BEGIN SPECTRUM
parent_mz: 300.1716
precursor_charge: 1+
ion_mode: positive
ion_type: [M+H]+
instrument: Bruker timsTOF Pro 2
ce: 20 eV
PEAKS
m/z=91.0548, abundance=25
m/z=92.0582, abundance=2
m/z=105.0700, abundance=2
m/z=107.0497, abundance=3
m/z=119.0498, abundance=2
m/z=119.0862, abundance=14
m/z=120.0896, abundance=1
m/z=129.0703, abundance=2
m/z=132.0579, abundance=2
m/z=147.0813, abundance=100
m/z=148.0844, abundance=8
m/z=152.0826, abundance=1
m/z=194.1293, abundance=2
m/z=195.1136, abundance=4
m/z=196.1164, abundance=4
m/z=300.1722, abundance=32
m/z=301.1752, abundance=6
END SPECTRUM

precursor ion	C17H22N3O2+
fragments	147.0813 C10H11O+, 119.0862 C9H11+, 107.0497 C7H7O+, 91.0548 C7H7+
formula	C17H21N3O2
smiles	Cc1noc(C2CCN(Cc3ccccc3OC3CC3)C2)n1
